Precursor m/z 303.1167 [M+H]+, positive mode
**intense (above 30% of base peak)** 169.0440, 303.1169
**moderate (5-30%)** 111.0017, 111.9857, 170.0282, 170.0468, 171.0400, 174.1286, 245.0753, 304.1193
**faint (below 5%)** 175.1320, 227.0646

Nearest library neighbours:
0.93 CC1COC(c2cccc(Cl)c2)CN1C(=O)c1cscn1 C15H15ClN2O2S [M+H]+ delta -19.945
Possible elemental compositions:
C11H21F3N2S2 (-1.3 ppm), C16H18N2O2S (+1.7 ppm), C9H23N2O5PS (+9.6 ppm); 49 CHNOPSFCl formulas within 10 ppm
What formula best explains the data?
C16H18N2O2S
Groups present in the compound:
amide, benzene ring, morpholine, thiazole
Any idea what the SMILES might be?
Cc1ccccc1C1CN(C(=O)c2cscn2)C(C)CO1
MS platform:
Bruker timsTOF Pro 2
Collision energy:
20 eV
CCS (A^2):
169.2
